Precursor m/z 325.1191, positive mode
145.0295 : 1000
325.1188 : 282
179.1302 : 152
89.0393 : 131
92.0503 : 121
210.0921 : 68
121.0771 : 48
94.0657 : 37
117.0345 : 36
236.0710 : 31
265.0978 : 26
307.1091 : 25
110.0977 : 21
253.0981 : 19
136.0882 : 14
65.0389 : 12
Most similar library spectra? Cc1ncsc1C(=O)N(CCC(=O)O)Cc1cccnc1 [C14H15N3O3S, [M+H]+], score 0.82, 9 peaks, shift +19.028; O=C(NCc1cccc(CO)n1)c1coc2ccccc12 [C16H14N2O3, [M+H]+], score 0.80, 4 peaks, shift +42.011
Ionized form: [M+H]+
Monoisotopic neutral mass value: 324.1110
Possible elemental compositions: C11H16N8O2S (+0.4 ppm), C18H16N2O4 (+2.5 ppm), C12H25N2O2PS2 (+7.1 ppm), C13H14F2N6O2 (-8.7 ppm), C12H21ClN2O6 (+9.3 ppm); 62 CHNOPSFCl formulas within 10 ppm
Formula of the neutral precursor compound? C18H16N2O4
What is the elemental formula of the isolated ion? C18H17N2O4+
Key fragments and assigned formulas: 236.0710 C15H10NO2+, 145.0295 C9H5O2+, 121.0771 C7H9N2+, 117.0345 C8H5O+, 94.0657 C6H8N+, 92.0503 C6H6N+, 89.0393 C7H5+
What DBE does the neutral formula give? 12
Proposed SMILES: O=C(O)CCN(Cc1cccnc1)C(=O)c1coc2ccccc12
Molecule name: 3-[1-(1-benzofuran-3-yl)-N-[(pyridin-3-yl)methyl]formamido]propanoic acid
Which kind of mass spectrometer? Bruker timsTOF Pro 2
CE: stepped 20/40/60 eV
CCS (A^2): 177.7
